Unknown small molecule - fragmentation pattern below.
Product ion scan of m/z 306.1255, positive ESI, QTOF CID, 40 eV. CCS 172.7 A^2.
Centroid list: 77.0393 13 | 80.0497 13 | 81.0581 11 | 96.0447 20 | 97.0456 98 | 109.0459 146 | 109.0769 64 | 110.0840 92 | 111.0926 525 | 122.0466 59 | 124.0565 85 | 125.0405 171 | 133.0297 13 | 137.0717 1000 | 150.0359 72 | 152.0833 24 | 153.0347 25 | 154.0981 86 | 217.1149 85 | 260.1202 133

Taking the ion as [M+H]+, the neutral mass is 306.1255 - 1.0073 = 305.1182 Da.
Mass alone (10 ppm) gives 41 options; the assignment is C15H16FN3O3, error +2.1 ppm, RDBE 9.
Reading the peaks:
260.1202 C14H15FN3O+, loss of formic acid (or H2O + CO) (CH2O2)
125.0405 C7H6FO+, loss of C8H11N3O2
124.0565 C7H7FN+, loss of C8H10N2O3
111.0926 C6H11N2+, loss of C9H6FNO3
110.0840 C6H10N2+, loss of C9H7FNO3
109.0459 C7H6F+, loss of C8H11N3O3; fluorobenzyl
97.0456 C6H6F+, loss of C9H11N3O3
Cleavage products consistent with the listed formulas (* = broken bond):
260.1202 *C(NC(=O)c1c(C)nn(C)c1C)c1ccccc1F
124.0565 *NC(*)c1ccccc1F
111.0926 *c1c(C)nn(C)c1C
110.0840 *c1c(C)nn(C)c1C
Hence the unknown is Cc1nn(C)c(C)c1C(=O)NC(C(=O)O)c1ccccc1F, corresponding to C15H16FN3O3.
